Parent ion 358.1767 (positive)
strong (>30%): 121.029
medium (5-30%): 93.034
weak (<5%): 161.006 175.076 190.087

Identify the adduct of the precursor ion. [M+H]+. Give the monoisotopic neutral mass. 357.1689. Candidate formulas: C19H23N3O4 (+1.6 ppm), C17H28NO5P (-3.0 ppm), C18H28ClNO4 (-3.5 ppm), C19H23F4NO (-6.0 ppm); 55 CHNOPSFCl formulas within 10 ppm. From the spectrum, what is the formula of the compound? C19H23N3O4. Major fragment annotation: 121.029 C7H5O2+, 93.034 C6H5O+. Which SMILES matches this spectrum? C1CCC1Oc1ccc(C(=O)NC2COCC2Oc2cnn(C)c2)cc1. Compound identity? 4-cyclobutoxy-N-[(3S,4S)-4-[(1-methyl-1H-pyrazol-4-yl)oxy]oxolan-3-yl]benzamide. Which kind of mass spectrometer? Bruker timsTOF Pro 2. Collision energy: 60 eV. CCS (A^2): 188.1.
